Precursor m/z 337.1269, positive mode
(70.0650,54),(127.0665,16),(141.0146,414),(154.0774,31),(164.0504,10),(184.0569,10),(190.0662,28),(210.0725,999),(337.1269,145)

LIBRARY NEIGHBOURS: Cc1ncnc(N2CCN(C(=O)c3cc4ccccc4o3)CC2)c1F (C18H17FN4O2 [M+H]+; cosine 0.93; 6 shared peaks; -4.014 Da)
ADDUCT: [M+H]+
NEUTRAL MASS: 336.1198
CANDIDATE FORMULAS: C16H15F3N4O (-0.5 ppm), C11H21N4O6P (-0.7 ppm), C11H21FN6OS2 (-1.8 ppm), C9H21FN2O10 (+4.8 ppm); 36 CHNOPSFCl formulas within 5 ppm
FORMULA: C16H15F3N4O
FRAGMENTS: 210.0725 C11H10F2NO+; 154.0774 C7H9FN3+; 141.0146 C7H3F2O+; 70.0650 C4H8N+
SMILES: Cc1ncnc(N2CCN(C(=O)c3c(F)cccc3F)CC2)c1F
INSTRUMENT: Orbitrap ID-X
COLLISION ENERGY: NCE 45
